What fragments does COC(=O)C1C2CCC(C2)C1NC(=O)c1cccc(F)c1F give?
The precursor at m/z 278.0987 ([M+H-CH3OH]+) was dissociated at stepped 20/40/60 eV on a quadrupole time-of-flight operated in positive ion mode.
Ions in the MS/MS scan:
65.0388 : 9 | 77.0387 : 6 | 93.0337 : 47 | 93.0701 : 5 | 113.0202 : 14 | 121.0653 : 100 | 141.0163 : 24 | 278.0991 : 22
CCS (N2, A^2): 156.1
